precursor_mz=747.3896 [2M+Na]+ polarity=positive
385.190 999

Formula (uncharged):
C20H27FN2O3
Label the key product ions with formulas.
385.190 C20H27FN2NaO3+
How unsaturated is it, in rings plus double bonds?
8
MS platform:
Bruker timsTOF Pro 2
Collision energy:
20/40/60 eV combined
CCS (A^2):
268.9
